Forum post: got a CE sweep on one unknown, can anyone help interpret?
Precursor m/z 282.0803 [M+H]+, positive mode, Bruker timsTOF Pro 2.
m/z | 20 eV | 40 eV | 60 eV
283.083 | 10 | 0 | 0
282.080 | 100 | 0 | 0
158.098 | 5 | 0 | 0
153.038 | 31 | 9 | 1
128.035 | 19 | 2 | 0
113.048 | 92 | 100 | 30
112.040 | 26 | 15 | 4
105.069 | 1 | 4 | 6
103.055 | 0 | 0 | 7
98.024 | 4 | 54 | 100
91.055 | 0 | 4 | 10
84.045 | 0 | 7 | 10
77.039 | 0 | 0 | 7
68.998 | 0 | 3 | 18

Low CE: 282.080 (C13H16NO4S+) most intense. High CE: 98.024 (C4H4NO2+) most intense.
So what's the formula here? C13H15NO4S
Annotation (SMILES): c1cc(S(=O)(=O)Cc2cc(OC)no2)cc(C)c1C
